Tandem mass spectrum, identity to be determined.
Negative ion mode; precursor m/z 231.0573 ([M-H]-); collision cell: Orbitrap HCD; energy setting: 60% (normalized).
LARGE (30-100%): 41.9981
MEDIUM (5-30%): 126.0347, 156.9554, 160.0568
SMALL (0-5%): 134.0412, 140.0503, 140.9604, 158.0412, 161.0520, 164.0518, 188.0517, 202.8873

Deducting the [M-H]- adduct from the precursor gives 231.0573 + 1.0073 = 232.0646 Da.
5 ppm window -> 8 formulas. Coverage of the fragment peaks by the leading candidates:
C12H9FN2O2 -1.0 ppm, 95%
C9H13ClF4 +1.7 ppm, 0%
C7H10ClFN6 +2.7 ppm, 9%
C15H8N2O +3.9 ppm, 69%
C7H9F5N2O +4.6 ppm, 59%
Under C12H9FN2O2, m/z 160.0568 reads as C10H7FN-; under C15H8N2O it has no valid formula.
C12H9FN2O2 (-1.0 ppm, RDBE 9) gives the best fit to the product ions.
Observed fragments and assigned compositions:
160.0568 C10H7FN-, loss of C2HNO2
134.0412 C8H5FN-, loss of C4H3NO2
126.0347 C9H4N-, loss of C3H4FNO2
41.9981 CNO-, loss of C11H8FNO; cyanate
Each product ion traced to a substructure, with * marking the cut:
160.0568 *CC(*)c1c[nH]c2ccc(F)cc12
134.0412 *c1c[nH]c2ccc(F)cc12
Pretty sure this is O=C1CC(c2c[nH]c3ccc(F)cc23)C(=O)N1 - formula checks out as C12H9FN2O2.
Into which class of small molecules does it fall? Indoles and derivatives / Indoles
